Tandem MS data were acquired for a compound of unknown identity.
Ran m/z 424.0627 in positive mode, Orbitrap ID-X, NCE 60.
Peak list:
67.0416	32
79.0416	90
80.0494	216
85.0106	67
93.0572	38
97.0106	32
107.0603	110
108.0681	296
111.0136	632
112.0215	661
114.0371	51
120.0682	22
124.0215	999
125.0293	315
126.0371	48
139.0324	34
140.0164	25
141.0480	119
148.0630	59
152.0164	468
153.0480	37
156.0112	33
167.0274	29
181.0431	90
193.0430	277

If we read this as [M+H]+, the neutral should be 424.0627 - 1.0073 = 423.0554 Da.
We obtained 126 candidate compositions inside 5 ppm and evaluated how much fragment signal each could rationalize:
C19H14N5O3PS -0.2 ppm, 100%
C20H14ClN5O2S -0.6 ppm, 100%
C12H18ClN7O4S2 +0.9 ppm, 100%
C18H10FN7O3S +1.0 ppm, 100%
C17H17N3O6S2 -1.1 ppm, 100%
Result: C17H17N3O6S2 (-1.1 ppm, RDBE 11). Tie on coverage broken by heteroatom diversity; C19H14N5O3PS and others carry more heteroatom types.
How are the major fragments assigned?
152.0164 C7H6NOS+, loss of C10H12N2O5S
125.0293 C6H7NS+, loss of C11H11N2O6S
124.0215 C6H6NS+, loss of C11H12N2O6S
112.0215 C5H6NS+, loss of C12H12N2O6S
111.0136 C5H5NS+, loss of C12H13N2O6S
Substructures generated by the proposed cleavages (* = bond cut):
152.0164 *C(=O)CSc1ccncc1
125.0293 *CSc1ccncc1
124.0215 *CSc1ccncc1
112.0215 *Sc1ccncc1
To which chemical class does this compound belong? Amino acids, peptides, and analogues
Best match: cephapirin (C17H17N3O6S2), SMILES O=C(O)C1=C(COC(C)=O)CSC2C(NC(=O)CSc3ccncc3)C(=O)N12
